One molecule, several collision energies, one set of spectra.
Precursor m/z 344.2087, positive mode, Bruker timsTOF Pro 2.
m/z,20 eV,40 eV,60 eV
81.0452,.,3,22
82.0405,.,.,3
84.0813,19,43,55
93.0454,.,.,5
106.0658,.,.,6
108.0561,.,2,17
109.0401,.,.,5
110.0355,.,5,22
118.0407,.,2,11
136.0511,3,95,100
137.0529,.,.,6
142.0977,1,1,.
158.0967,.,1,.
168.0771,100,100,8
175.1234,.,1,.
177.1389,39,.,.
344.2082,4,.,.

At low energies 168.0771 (C7H10N3O2+) dominates the spectrum; 136.0511 (C6H6N3O+) does so at high energies.
{"adduct": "[M+H]+", "formula": "C18H25N5O2", "smiles": "COCCn1ccc(NC(=O)N2CCCC(Nc3ccccc3)C2)n1"}
